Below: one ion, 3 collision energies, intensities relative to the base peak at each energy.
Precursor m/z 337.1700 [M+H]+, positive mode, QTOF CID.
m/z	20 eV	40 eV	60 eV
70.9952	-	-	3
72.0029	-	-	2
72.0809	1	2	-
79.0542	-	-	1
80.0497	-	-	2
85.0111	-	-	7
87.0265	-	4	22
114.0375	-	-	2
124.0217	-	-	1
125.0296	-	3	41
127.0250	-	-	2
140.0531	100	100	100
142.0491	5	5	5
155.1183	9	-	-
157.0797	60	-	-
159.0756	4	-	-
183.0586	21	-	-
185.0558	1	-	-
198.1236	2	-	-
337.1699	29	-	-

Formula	C16H24N4O2S
Smiles	CCc1cnc(C(C)NC(=O)NCC2CC(=O)N(C3CC3)C2)s1
Name	1-[(1-cyclopropyl-5-oxopyrrolidin-3-yl)methyl]-3-[1-(5-ethyl-1,3-thiazol-2-yl)ethyl]urea
